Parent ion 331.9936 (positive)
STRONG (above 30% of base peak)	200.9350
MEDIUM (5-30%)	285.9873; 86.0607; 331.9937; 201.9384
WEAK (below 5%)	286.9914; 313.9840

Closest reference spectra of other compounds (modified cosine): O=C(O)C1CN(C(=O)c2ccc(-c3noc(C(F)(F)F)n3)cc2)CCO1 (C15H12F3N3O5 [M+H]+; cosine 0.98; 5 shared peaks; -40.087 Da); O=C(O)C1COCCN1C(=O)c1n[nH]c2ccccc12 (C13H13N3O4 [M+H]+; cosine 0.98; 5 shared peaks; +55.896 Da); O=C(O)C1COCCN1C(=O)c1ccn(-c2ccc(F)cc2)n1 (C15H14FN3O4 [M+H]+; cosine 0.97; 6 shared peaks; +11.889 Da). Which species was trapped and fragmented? [M+H]+. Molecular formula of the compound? C12H11BrFNO4. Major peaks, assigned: 285.9873 C11H10BrFNO2+; 200.9350 C7H3BrFO+; 86.0607 C4H8NO+. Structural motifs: carboxylic acid; amide; benzene ring; morpholine; aryl fluoride; aryl bromide. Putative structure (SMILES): O=C(O)C1COCCN1C(=O)c1ccc(Br)c(F)c1. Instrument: Bruker timsTOF Pro 2. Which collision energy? 20 eV. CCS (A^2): 162.9.
